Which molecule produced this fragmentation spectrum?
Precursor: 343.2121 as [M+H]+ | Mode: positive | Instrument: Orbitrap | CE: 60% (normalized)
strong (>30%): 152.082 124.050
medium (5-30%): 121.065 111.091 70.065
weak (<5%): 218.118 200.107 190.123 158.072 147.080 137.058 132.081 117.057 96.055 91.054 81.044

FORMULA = C19H26N4O2
SMILES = CCc1cc(NC(=O)N2CCCC2Cc2cccc(OC)c2)n(C)n1
